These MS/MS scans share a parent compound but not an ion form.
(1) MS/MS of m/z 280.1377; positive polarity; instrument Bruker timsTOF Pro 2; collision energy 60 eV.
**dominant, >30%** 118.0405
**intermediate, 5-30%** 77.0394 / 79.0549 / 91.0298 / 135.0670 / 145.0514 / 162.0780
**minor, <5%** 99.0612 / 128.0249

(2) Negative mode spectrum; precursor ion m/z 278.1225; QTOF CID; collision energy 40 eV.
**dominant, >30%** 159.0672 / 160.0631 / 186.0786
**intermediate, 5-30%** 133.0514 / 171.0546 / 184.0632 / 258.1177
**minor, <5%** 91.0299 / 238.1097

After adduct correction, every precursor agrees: 279.1304 from 280.1377 as [M+H]+, 279.1298 from 278.1225 as [M-H]-.
Question: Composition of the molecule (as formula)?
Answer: C13H15F2N5
Question: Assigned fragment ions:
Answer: from the [M-H]- precursor, 258.1177 C13H13FN5-; 186.0786 C9H8N5-; 184.0632 C9H6N5-; 160.0631 C7H6N5-; 159.0672 C8H7N4-
Question: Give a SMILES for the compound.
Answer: Nc1ccc2c(NC3CCC(F)(F)CC3)ncnc2n1
Question: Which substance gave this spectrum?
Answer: N4-(4,4-difluorocyclohexyl)pyrido[2,3-d]pyrimidine-4,7-diamine
